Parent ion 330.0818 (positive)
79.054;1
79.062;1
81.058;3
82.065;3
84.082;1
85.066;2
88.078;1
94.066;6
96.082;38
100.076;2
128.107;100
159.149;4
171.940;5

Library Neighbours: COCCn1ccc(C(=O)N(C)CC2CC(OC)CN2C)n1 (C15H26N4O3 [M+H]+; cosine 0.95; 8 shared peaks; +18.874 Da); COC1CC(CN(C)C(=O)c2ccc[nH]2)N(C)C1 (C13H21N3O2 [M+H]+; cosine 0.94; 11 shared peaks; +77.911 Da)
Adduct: [M+H]+
Formula: C13H20BrN3O2
Fragments: 171.940 C5H3BrNO+; 159.149 C8H19N2O+; 128.107 C7H14NO+; 96.082 C6H10N+; 94.066 C6H8N+
Groups: amide; methoxy; tertiary amine; pyrrolidine; aryl bromide
Smiles: COC1CC(CN(C)C(=O)c2cc(Br)c[nH]2)N(C)C1
Instrument: Bruker timsTOF Pro 2
Collision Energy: 40 eV
Ccs: 166.1
